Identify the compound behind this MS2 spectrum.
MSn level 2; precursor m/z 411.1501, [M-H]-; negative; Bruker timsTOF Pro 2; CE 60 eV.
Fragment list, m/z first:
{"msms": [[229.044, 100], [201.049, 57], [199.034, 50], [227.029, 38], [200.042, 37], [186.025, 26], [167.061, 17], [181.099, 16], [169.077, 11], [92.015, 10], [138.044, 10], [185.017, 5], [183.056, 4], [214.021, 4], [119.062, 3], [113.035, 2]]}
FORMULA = C21H24N4O3S
SMILES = CNC(=O)C1(NC(=O)c2sc3nc(-c4ccco4)nc(C)c3c2C)CCCCC1
